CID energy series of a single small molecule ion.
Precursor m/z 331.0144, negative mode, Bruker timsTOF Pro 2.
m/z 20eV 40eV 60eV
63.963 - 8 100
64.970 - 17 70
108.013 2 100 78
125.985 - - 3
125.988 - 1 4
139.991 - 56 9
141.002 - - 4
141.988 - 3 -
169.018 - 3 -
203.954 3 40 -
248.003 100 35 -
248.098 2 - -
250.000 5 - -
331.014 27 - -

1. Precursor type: [M-H]-
2. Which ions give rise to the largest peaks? 203.954 C6H3ClNO3S-; 139.991 C6H3ClNO-; 108.013 C2H6NO2S-; 64.970 HO2S-; 63.963 O2S-
3. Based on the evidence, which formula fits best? C10H12ClF3N2O3S
4. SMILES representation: CN(C)S(=O)(=O)Nc1ccc(OCC(F)(F)F)c(Cl)c1
